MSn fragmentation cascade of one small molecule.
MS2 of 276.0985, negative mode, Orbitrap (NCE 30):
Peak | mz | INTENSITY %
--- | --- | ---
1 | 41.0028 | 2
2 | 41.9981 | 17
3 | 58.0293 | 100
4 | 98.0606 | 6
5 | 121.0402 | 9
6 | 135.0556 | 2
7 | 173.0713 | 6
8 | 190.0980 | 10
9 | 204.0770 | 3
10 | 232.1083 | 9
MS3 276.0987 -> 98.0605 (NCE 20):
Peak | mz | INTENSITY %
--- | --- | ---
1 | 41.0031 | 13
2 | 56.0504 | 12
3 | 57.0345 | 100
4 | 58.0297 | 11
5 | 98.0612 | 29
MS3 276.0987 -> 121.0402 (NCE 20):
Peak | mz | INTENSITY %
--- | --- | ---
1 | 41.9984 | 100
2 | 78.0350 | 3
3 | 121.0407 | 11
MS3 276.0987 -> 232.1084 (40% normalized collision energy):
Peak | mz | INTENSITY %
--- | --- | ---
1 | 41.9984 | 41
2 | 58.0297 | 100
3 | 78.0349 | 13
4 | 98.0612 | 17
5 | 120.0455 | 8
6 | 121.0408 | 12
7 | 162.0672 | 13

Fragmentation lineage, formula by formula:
C13H14N3O4- -(C8H6N2O3)-> C5H8NO-
C13H14N3O4- -(C7H9NO3)-> C6H5N2O-
C13H14N3O4- -(CO2)-> C12H14N3O2-
Adduct	[M-H]-
Formula	C13H15N3O4
Smiles	CC(=O)NC1CCN(C(=O)c2ccc(C(=O)O)nc2)C1
